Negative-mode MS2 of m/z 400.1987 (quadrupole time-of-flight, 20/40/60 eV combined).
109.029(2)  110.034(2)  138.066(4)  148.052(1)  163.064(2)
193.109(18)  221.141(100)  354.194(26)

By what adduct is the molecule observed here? [M+HCOO]-
Which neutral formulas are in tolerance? C19H25N5O2 (-0.9 ppm), C16H34FNO2S2 (-2.8 ppm), C13H31Cl2N7 (-3.7 ppm), C12H30FN7S2 (+4.7 ppm), C19H30FNO2S (+6.7 ppm); 31 CHNOPSFCl formulas within 10 ppm
Formula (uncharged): C19H25N5O2
What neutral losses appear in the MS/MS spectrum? CH2O2 (formic acid from the adduct) to 354.194
Assigned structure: CCOc1cc(NC2CCN(C(=O)NCc3ccccc3)CC2)ncn1
